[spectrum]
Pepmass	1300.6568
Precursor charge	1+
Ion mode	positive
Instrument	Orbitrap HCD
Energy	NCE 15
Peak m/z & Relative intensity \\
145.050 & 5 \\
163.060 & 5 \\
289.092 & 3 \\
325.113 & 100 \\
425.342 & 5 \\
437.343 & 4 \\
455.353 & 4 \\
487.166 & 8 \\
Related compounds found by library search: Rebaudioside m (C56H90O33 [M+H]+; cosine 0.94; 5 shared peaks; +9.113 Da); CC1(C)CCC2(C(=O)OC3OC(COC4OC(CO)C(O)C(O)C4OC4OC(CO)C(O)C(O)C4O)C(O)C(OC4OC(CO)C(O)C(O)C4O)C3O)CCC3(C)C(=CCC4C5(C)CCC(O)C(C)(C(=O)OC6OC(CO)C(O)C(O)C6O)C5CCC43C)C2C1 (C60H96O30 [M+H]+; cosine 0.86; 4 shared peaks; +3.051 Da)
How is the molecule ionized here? [M+NH4]+
Which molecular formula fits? C60H98O29
Determine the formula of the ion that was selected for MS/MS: C60H102NO29+
Assign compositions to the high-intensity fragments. 487.166 C18H31O15+; 425.342 C29H45O2+; 325.113 C12H21O10+; 163.060 C6H11O5+; 145.050 C6H9O4+
From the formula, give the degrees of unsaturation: 12
Enter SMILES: C(O)C1OC(OC2CCC3(C)C(CCC4(C)C3CC=C3C5CC(C)(C)C(O)CC5(C(=O)O)CCC34C)C2(C)C)C(O)C(OC2OC(CO)C(O)C(OC3OC(CO)C(O)C(OC4OC(COC5OC(CO)C(O)C(O)C5O)C(O)C(O)C4O)C3O)C2O)C1O
